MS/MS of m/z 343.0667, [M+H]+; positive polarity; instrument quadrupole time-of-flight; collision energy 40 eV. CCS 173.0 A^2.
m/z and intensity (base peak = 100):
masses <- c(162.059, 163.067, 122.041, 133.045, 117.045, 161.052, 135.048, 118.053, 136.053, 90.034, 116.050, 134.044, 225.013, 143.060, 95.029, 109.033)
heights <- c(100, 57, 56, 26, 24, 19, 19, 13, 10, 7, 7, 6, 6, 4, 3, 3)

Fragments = 225.013 C9H6FN2O2S+; 163.067 C9H8FN2+; 161.052 C9H6FN2+; 118.053 C7H6N2+; 117.045 C7H5N2+
Formula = C16H11FN4O2S
Smiles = c1cccc(C#N)c1NS(=O)(=O)c1cnn(-c2ccccc2F)c1
